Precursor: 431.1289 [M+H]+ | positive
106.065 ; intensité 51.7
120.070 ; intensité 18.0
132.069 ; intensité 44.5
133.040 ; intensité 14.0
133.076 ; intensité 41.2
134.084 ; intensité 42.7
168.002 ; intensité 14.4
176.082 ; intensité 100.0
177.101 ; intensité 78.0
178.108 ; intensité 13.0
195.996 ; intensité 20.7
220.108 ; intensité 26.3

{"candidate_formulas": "C10H25ClF2N6O6S (+0.8 ppm), C21H20ClFN4O3 (+1.9 ppm), C11H23ClF4N6O3S (+9.1 ppm); 254 CHNOPSFCl formulas within 10 ppm", "formula": "C21H20ClFN4O3", "fragments": "220.108 C11H14N3O2+; 195.996 C9H4ClFNO+; 177.101 C10H13N2O+; 168.002 C8H4ClFN+; 134.084 C8H10N2+; 133.076 C8H9N2+; 133.040 C7H5N2O+; 132.069 C8H8N2+", "smiles": "Cc1onc(-c2c(F)cccc2Cl)c1C(=O)NCc1ccc(N2CCOCC2)nc1", "instrument": "Bruker timsTOF Pro 2", "collision_energy": "60 eV", "ccs": "203.8"}
